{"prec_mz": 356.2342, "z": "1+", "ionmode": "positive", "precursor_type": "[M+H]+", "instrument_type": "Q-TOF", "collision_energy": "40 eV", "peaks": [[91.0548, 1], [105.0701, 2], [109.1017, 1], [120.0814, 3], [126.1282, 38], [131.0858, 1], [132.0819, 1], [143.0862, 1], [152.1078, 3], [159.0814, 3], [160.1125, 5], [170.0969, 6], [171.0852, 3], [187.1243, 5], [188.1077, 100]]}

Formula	C21H29N3O2
Smiles	O=C1CCCN1CC(NC(=O)N1CCC2(CCC2)CC1)c1ccccc1
